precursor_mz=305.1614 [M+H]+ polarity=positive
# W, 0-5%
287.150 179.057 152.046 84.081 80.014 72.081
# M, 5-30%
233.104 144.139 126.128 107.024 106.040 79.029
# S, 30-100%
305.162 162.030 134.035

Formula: C15H20N4O3
Fragments: 233.104 C11H13N4O2+; 162.030 C7H4N3O2+; 134.035 C6H4N3O+; 126.128 C8H16N+; 106.040 C5H4N3+
Smiles: CCC1CN(C(=O)c2ccc3[nH]c(=O)[nH]c3n2)CC(CC)O1
Instrument: Bruker timsTOF Pro 2
Collision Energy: stepped 20/40/60 eV
Ccs: 175.0
